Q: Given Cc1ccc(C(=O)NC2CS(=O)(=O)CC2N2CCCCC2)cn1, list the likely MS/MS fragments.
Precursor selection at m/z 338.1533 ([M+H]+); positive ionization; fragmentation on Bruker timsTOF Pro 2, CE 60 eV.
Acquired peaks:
strong (>30%): 92.050 [C6H6N+] 119.061 [C7H7N2+] 120.044 [C7H6NO+]
medium (5-30%): 65.039 [C5H5+] 86.097 [C5H12N+]
weak (<5%): 96.081 [C6H10N+] 112.112 [C7H14N+] 138.127 [C9H16N+] 145.076 [C9H9N2+]
Collision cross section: 182.2
